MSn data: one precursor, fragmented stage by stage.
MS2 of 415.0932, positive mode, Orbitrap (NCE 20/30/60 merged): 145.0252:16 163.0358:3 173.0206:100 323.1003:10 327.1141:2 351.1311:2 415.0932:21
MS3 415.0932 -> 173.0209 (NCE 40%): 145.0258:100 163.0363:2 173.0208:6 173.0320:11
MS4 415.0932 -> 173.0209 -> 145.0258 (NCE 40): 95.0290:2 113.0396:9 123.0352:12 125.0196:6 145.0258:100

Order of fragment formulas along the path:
C18H18F3N2O4S+ -(C10H14N2O3S)-> C8H4F3O+ -(CO)-> C7H4F3+
Q: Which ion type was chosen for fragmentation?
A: [M+H]+
Q: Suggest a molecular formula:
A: C18H17F3N2O4S
Q: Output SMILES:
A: COc1ccc(N2CCCS2(=O)=O)cc1NC(=O)c1cccc(C(F)(F)F)c1
